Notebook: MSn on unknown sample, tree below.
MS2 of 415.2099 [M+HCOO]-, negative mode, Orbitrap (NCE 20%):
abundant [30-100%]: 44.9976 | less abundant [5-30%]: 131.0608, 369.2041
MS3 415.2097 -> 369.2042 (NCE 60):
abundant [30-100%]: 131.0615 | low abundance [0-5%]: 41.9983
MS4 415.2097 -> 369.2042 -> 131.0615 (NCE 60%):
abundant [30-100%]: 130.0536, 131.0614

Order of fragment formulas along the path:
C20H27N6O4- -(CH2O2)-> C19H25N6O2- -(C11H18N4O2)-> C8H7N2-
What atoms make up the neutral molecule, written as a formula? C19H26N6O2
Chemical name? N-[2-(2-methyl-1H-1,3-benzodiazol-1-yl)ethyl]-4-(2-oxoimidazolidin-1-yl)piperidine-1-carboxamide
Give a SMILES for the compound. Cc1nc2ccccc2n1CCNC(=O)N1CCC(N2CCNC2=O)CC1
